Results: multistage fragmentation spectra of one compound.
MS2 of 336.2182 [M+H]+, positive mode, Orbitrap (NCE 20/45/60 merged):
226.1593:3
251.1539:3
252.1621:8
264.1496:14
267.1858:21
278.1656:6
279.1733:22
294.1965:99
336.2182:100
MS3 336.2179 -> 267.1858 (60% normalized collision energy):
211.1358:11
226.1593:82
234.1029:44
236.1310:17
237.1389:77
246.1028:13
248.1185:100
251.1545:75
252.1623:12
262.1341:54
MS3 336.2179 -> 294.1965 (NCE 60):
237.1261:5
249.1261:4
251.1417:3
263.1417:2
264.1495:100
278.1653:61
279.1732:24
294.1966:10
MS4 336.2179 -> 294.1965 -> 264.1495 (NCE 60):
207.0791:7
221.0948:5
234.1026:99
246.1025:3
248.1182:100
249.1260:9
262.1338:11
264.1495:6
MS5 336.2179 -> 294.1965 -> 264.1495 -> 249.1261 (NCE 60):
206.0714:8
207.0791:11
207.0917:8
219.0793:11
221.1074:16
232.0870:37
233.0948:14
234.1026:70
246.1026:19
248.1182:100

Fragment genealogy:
C20H26N5+ -(C2H3N3)-> C18H23N2+
C20H26N5+ -(CH2N2)-> C19H24N3+ -(C2H6)-> C17H18N3+ -(CH3)-> C16H15N3+
Anyone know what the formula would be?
C20H25N5
Assigned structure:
c1(-c2cc(C(C)(C)C)ccn2)cc(C(C)(C)C)cc(C(N)=NC#N)n1
